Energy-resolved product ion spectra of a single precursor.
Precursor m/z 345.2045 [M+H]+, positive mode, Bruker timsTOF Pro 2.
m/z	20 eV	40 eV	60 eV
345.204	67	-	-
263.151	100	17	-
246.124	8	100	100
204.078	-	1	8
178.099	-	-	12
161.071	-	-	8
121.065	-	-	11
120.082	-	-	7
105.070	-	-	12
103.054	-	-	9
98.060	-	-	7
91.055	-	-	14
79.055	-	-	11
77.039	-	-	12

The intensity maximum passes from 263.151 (C13H19N4O2+) at low energy to 246.124 (C13H16N3O2+) at high energy.
1. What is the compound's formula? C17H24N6O2
2. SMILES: Cc1nccn1CCCC(=O)N1CCCC(c2cc(C(N)=O)[nH]n2)C1
